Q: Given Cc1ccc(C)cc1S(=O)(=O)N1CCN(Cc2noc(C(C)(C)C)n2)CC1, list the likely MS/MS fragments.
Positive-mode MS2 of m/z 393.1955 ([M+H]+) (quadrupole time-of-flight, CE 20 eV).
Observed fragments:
224.1637 2
267.1171 100 C13H19N2O2S+
269.1140 6
393.1961 37 C19H29N4O3S+
CCS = 198.9
